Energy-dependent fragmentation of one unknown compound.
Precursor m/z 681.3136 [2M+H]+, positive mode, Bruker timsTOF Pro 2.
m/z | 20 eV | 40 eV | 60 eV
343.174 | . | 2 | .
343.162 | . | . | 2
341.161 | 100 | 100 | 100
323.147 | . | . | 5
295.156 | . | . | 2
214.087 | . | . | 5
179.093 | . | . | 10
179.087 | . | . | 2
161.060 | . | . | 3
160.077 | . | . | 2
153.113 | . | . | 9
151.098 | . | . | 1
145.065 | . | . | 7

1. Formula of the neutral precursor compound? C18H20N4O3
2. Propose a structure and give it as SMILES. N1(C(=O)C2(C)Cc3ccccc3C(=O)O2)CCn2c(CC)nnc2C1
